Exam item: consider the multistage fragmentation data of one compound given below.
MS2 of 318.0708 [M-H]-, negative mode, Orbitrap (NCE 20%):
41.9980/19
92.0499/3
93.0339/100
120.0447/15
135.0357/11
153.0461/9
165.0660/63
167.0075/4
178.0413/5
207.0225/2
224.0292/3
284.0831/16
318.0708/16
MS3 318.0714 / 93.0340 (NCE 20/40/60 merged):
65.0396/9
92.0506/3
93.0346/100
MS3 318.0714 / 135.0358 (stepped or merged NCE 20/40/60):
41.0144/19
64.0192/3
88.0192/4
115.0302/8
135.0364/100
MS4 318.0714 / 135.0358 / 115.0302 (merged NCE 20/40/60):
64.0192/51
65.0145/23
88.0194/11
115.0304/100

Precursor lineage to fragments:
C15H13FN3O2S-, minus C9H8FN3OS gives C6H5O-
{"formula": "C15H14FN3O2S", "smiles": "O=C(COc1ccccc1)NNC(=S)Nc1ccc(F)cc1"}
